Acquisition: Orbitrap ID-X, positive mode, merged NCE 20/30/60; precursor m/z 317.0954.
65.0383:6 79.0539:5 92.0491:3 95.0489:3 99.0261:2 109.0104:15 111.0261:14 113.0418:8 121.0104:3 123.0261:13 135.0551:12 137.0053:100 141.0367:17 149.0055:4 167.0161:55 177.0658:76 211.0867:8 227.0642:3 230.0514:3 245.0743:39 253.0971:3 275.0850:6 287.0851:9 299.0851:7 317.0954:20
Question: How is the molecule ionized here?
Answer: [M+H]+
Question: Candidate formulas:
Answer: C16H16N2O3S (-0.1 ppm), C12H20F3O2PS (+2.4 ppm), C10H19Cl2FN4O2 (+3.8 ppm), C18H17ClO3 (+4.8 ppm); 33 CHNOPSFCl formulas within 5 ppm
Question: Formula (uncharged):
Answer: C16H16N2O3S
Question: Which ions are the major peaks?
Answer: 245.0743 C13H13N2OS+; 177.0658 C9H9N2O2+; 167.0161 C8H7O2S+; 141.0367 C7H9OS+; 137.0053 C7H5OS+; 123.0261 C7H7S+; 111.0261 C6H7S+; 109.0104 C6H5S+
Question: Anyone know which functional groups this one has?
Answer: amide, benzene ring, thiophene
Question: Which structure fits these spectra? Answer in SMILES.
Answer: CC(=O)Nc1cccc(NC(=O)c2cc3c(s2)CCOC3)c1
